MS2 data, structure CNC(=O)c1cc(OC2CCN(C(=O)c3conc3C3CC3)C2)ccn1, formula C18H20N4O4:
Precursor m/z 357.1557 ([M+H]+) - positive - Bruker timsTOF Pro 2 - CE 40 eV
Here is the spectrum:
HIGH (> 30 %): m/z 135.0557 [C7H7N2O+] 153.0665 [C7H9N2O2+]
MID (5–30 %): m/z 94.0294 [C5H4NO+] 108.0450 [C6H6NO+] 122.0243 [C6H4NO2+] 136.0399 [C7H6NO2+]
LOW (≤ 5 %): m/z 68.0139 [C3H2NO+] 70.0660 [C4H8N+] 80.0503 [C5H6N+] 112.0398 [C5H6NO2+]
CCS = 182.6
